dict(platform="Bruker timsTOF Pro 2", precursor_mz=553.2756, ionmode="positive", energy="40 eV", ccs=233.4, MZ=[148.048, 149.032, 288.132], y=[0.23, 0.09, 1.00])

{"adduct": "[2M+Na]+", "fragments": "288.132 C13H19N3NaO3+, 148.048 C5H7N3NaO+", "formula": "C13H19N3O3", "rdbe": "6", "groups": "carboxylic acid; amide; pyrazole", "smiles": "Cc1cc(C(=O)NC2(CC(=O)O)CCCCC2)n[nH]1"}
